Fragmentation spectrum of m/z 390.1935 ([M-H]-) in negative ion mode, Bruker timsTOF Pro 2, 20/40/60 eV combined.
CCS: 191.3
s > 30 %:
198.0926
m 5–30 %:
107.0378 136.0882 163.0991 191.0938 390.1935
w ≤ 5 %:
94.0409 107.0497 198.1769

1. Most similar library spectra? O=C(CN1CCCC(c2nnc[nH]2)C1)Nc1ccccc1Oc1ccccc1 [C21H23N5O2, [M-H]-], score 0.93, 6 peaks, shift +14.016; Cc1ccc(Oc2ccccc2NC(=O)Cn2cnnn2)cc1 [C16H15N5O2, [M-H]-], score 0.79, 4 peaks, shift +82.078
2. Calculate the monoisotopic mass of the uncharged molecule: 391.2008
3. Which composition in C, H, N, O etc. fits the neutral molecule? C22H25N5O2
4. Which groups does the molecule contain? amide; tertiary amine; benzene ring; piperidine
5. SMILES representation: Cc1ccc(Oc2ccccc2NC(=O)CN2CCCC(c3nnc[nH]3)C2)cc1
